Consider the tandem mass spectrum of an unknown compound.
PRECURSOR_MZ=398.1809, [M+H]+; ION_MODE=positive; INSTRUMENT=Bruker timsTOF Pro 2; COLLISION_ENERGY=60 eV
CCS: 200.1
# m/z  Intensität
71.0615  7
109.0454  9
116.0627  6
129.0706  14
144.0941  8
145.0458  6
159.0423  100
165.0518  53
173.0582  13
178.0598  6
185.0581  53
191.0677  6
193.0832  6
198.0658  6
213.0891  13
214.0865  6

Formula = C18H22F3N5O2
Smiles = CN(C)c1noc(CNC(=O)N2CCC(c3ccc(C(F)(F)F)cc3)CC2)n1
